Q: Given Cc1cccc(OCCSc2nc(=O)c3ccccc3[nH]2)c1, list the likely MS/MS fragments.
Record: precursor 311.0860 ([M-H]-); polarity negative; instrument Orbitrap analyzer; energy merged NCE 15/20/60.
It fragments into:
41.998 2
57.975 13
107.050 96
145.040 6
177.012 19
203.028 100
311.085 4
